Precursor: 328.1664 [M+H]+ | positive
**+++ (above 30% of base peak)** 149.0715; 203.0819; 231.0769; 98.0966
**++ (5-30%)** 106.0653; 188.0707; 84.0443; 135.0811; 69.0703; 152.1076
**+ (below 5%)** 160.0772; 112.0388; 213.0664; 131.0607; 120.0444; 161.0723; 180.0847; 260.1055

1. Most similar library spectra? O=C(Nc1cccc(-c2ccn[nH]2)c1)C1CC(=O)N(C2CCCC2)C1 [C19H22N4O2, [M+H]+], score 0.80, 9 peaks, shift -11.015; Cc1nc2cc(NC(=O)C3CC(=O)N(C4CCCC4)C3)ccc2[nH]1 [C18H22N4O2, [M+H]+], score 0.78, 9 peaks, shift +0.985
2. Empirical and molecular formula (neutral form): C18H21N3O3
3. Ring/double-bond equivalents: 10
4. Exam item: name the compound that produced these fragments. 1-cyclopentyl-5-oxo-N-(3-oxo-2,3-dihydro-1H-isoindol-5-yl)pyrrolidine-3-carboxamide
5. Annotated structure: O=C1NCc2ccc(NC(=O)C3CC(=O)N(C4CCCC4)C3)cc21
6. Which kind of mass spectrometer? Bruker timsTOF Pro 2
7. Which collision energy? 40 eV
8. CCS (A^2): 179.3
